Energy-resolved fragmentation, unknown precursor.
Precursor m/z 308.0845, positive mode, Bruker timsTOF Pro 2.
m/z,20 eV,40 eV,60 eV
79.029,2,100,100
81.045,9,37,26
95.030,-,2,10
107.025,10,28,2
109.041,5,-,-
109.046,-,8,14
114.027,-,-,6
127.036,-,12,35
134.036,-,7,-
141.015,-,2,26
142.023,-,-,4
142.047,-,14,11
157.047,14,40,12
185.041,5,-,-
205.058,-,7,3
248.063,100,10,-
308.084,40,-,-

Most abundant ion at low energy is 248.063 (C12H8F2N3O+); at high energy it is 79.029 (C4H3N2+).
Adduct: [M+H]+
Neutral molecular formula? C14H11F2N3O3
SMILES: COC(=O)C(NC(=O)c1cnccn1)c1cc(F)ccc1F
